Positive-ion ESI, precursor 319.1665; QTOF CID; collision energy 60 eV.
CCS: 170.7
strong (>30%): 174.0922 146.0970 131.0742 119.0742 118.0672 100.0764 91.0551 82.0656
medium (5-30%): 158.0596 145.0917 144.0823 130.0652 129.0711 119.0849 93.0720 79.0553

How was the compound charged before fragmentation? [M+H]+
Monoisotopic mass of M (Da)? 318.1580
Which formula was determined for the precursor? C17H23N2O4+
Base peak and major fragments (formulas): 174.0922 C11H12NO+; 146.0970 C10H12N+; 119.0742 C8H9N+
What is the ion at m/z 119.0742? C8H9N+
How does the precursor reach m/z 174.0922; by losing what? C6H11NO3
Substructure-indicative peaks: 91.0551 = benzyl/tropylium
What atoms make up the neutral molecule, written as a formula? C17H22N2O4
Unsaturation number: 8
What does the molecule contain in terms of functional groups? amide, lactam, alcohol, benzene ring, pyrrolidine
Structure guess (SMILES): O=C1CCCN1c1cccc(CC(=O)N2CC(O)CC2CO)c1
